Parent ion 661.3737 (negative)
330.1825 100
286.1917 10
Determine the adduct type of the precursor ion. [2M-H]-. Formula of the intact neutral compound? C18H25N3O3. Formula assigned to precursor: C36H49N6O6-. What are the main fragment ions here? 330.1825 C18H24N3O3-, 286.1917 C17H24N3O-. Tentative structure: O=C(c1ccnc(N2CCCCC2C)c1)N1CCC(C)(C(=O)O)C1. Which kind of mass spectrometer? Bruker timsTOF Pro 2. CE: 40 eV. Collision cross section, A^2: 264.1.
